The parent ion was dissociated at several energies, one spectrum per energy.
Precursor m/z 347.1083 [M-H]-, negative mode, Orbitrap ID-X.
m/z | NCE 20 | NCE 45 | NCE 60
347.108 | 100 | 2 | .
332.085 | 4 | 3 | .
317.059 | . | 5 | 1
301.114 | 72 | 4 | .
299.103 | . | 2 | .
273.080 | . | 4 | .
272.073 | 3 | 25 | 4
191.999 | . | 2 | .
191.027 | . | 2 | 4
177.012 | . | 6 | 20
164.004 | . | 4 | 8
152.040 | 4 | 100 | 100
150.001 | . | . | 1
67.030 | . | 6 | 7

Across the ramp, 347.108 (C17H19N2O4S-) is the base peak at the low end and 152.040 (C7H8N2S-) at the high end.
- Assigned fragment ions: 272.073 C15H14NO2S-; 152.040 C7H8N2S-
- Which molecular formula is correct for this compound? C17H20N2O4S
- Give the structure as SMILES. COc1cc(C(=O)Nc2nc3c(s2)CCCC3)cc(OC)c1OC
